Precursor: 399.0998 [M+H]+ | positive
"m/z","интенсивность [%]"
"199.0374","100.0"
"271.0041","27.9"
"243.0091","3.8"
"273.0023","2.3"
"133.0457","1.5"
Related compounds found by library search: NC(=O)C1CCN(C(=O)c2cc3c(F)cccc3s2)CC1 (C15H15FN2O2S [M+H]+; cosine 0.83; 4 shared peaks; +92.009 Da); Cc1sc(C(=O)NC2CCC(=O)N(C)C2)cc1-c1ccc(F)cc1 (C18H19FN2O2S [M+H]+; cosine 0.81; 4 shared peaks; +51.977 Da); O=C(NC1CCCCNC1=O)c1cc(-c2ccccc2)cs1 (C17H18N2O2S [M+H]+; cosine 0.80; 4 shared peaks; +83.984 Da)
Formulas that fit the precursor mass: C18H17F3N2O3S (+3.3 ppm), C22H20FO2PS (+4.9 ppm), C14H26Cl2F2O4S (+7.1 ppm), C15H18N4O7S (+7.3 ppm), C9H25ClFN6O2PS2 (+8.7 ppm); 215 CHNOPSFCl formulas within 10 ppm
Q: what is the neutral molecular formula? C18H17F3N2O3S
Assign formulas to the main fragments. 271.0041 C12H6F3O2S+; 243.0091 C11H6F3OS+
Key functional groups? amide, lactam, benzene ring, thiophene, trifluoromethyl
Structure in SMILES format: CC1(CNC(=O)c2ccc(-c3ccc(OC(F)(F)F)cc3)s2)CCC(=O)N1
Instrument: Bruker timsTOF Pro 2
Collision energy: 60 eV
Collision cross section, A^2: 200.6
